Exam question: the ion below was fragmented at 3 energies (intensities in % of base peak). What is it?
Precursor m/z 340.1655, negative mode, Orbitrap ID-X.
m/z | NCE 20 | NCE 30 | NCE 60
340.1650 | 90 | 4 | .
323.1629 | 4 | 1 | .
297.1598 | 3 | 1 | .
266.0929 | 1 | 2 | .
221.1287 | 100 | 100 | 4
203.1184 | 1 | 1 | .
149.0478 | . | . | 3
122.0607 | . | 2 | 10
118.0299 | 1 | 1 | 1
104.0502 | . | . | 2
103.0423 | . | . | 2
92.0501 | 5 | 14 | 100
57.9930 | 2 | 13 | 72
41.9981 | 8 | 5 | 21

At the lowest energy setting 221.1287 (C12H17N2O2-) is the base peak; at the highest, 92.0501 (C6H6N-) is.
- What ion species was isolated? [M-H]-
- Main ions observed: 221.1287 C12H17N2O2-, 92.0501 C6H6N-, 57.9930 CNO2-, 41.9981 CNO-
- Based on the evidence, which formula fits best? C19H23N3O3
- Output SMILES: CCCCN(Cc1ccc(C(=O)NO)cc1)C(=O)Nc1ccccc1
- Compound: Nexturastat A
